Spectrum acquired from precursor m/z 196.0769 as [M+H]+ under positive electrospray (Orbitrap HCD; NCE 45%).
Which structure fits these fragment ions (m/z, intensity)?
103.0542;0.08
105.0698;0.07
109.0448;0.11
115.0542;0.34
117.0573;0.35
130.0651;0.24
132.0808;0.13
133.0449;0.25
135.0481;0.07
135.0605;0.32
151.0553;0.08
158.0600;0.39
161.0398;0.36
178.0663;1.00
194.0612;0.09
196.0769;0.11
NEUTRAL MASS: 195.0696
PRECURSOR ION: C10H11FNO2+
FRAGMENTS: 178.0663 C10H9FNO+, 161.0398 C10H6FO+, 158.0600 C10H8NO+
FORMULA: C10H10FNO2
SMILES: O=C(O)c1ccc(F)c2c1CNCC2
